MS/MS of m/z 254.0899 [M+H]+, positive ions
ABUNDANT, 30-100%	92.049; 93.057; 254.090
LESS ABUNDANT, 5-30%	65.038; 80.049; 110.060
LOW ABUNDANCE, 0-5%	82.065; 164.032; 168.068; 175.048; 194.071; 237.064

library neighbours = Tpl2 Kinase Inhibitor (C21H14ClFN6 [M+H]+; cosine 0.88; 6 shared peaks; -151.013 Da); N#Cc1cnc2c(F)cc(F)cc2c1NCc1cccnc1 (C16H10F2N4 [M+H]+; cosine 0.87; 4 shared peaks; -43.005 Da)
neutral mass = 253.0827
formula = C12H10F3N3
precursor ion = C12H11F3N3+
fragments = 93.057 C6H7N+, 92.049 C6H6N+, 80.049 C5H6N+
rdbe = 8
groups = pyridine; trifluoromethyl
name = N-[(pyridin-3-yl)methyl]-4-(trifluoromethyl)pyridin-2-amine
smiles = FC(F)(F)c1ccnc(NCc2cccnc2)c1
instrument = Orbitrap ID-X
collision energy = stepped or merged NCE 15/20/45/60
